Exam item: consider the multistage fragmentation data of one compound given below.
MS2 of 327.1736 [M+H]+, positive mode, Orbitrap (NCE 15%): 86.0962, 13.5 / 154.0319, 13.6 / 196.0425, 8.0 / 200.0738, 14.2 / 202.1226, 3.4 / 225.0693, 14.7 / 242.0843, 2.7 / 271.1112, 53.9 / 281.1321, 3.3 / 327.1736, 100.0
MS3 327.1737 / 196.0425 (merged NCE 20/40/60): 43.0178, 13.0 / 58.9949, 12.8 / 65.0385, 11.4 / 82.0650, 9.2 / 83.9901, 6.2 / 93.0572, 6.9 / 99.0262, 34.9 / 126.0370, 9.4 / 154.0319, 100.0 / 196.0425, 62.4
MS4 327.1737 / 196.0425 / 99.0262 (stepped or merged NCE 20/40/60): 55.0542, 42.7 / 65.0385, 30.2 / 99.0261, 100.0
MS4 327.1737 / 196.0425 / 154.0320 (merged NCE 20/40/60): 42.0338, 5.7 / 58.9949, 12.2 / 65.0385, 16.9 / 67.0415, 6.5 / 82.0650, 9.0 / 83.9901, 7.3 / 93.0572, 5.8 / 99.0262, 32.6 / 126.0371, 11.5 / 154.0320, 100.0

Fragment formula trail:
C16H27N2O3S+, minus C7H17NO gives C9H10NO2S+, minus C2H2O gives C7H8NOS+
1. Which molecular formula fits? C16H26N2O3S
2. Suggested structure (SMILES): CCOC(=O)c1cc(CC)sc1NC(=O)CCNC(C)(C)C
3. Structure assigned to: ethyl 2-[(N-tert-butyl-beta-alanyl)amino]-5-ethylthiophene-3-carboxylate
